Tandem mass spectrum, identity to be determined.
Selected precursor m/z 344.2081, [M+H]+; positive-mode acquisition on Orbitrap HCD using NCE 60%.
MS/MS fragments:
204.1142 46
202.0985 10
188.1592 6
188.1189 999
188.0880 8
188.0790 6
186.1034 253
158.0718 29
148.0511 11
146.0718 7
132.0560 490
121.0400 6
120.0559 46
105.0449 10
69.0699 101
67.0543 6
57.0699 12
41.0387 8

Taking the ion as [M+H]+, the neutral mass is 344.2081 - 1.0073 = 343.2008 Da.
At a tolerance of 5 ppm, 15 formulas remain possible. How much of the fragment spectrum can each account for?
C18H25N5O2 0.0 ppm, 99%
C9H27FN9O2P -0.3 ppm, 59%
C15H26FN5O3 -3.3 ppm, 73%
Highest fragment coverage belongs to C18H25N5O2, which deviates by 0.0 ppm and has RDBE 9.
So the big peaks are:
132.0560 C7H6N3+, loss of C11H20N2O2
120.0559 C6H6N3+, loss of C12H20N2O2
69.0699 C5H9+, loss of C13H17N5O2
Likely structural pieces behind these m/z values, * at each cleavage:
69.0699 *CCCCC*
These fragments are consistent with N-BUTYL-N-METHYL-3-[2-(PIPERIDIN-1-YL)PYRIDIN-4-YL]-1,2,4-OXADIAZOLE-5-CARBOXAMIDE, C18H25N5O2 (c1(N2CCCCC2)cc(-c2noc(C(=O)N(C)CCCC)n2)ccn1).
